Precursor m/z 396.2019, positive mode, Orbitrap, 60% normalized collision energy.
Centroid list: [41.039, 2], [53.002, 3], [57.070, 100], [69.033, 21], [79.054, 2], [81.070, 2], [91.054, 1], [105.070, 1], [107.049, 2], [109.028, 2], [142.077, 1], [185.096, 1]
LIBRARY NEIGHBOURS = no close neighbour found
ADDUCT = [M+NH4]+
CANDIDATE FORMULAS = C20H26O7 (+0.6 ppm), C21H30O2S2 (-1.7 ppm), C18H32Cl2N2S (+4.6 ppm), C18H31FO3S2 (-4.7 ppm); 46 CHNOPSFCl formulas within 5 ppm
FORMULA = C20H26O7
DIAGNOSTIC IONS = 57.070 = butyl cation
RDBE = 8
CLASS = Lipids and lipid-like molecules > Prenol lipids > Terpene lactones
NP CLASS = Terpenoids; Sesquiterpenoids
SMILES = C=C1C(=O)OC2C1CC(=O)C(C)C(O)(C(=O)C=CC)C2OC(=O)C(C)CC
REPORTED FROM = Ratibida columnifera
